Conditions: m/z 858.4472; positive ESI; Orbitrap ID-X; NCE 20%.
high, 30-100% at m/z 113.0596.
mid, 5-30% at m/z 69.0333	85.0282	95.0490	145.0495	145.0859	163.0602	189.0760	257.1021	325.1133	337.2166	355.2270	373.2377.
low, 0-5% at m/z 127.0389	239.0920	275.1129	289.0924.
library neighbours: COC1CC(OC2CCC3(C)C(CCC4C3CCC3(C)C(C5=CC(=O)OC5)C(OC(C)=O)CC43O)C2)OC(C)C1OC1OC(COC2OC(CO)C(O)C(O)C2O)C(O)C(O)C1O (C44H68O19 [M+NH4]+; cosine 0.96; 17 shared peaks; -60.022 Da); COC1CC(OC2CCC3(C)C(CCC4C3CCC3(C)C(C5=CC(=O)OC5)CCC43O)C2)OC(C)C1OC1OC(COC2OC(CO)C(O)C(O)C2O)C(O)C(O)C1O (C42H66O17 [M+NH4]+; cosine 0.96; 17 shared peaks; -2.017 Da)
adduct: [M+NH4]+
neutral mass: 840.4144
formula: C42H64O17
groups: lactone, alcohol, methoxy, glycoside, steroid-type tetracycle
smiles: COC1CC(OC2CCC3(C)C(=CCC4C3CCC3(C)C(C5=CC(=O)OC5)CCC43O)C2)OC(C)C1OC1OC(COC2OC(CO)C(O)C(O)C2O)C(O)C(O)C1O
